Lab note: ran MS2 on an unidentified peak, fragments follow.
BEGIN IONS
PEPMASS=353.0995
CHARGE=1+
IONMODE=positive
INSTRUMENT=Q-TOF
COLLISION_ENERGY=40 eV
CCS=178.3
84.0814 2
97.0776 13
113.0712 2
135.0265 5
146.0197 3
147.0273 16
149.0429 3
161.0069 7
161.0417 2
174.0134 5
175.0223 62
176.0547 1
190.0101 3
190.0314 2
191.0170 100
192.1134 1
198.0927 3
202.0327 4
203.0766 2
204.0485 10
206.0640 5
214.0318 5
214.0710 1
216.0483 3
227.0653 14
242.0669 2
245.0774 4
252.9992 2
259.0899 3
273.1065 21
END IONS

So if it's [M+H]+, the molecule itself is 353.0995 - 1.0073 = 352.0922 Da.
120 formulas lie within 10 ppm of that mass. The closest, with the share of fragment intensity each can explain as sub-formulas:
C14H14F2N6OS +1.2 ppm, 100%
C16H20N2O3S2 +2.0 ppm, 100%
C13H13FN6O5 -2.6 ppm, 100%
Both C16H20N2O3S2 and C13H13FN6O5 annotate the same product ions, yet the formula is C16H20N2O3S2 (+2.0 ppm, RDBE 8).
Fragment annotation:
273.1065 C15H17N2OS+, loss of CH4O2S
227.0653 C13H11N2S+, loss of C3H10O3S
204.0485 C11H10NOS+, loss of C5H11NO2S
175.0223 C10H7OS+, loss of C6H14N2O2S
174.0134 C10H6OS+, loss of C6H15N2O2S
161.0069 C9H5OS+, loss of C7H16N2O2S
147.0273 C9H7S+, loss of C7H14N2O3S
135.0265 C8H7S+, loss of C8H14N2O3S
97.0776 C5H9N2+, loss of C11H12O3S2
Bond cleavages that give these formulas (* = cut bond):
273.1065 *Cc1c(C(=O)N(C)C2CCNC2)sc2ccccc12
204.0485 *Cc1c(C(=O)N(*)C)sc2ccccc12
175.0223 *Cc1c(C(*)=O)sc2ccccc12
174.0134 *Cc1c(C(*)=O)sc2ccccc12
This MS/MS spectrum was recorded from C(c1c(C(=O)N(C)C2CCNC2)sc2ccccc12)S(C)(=O)=O, which has the formula C16H20N2O3S2.
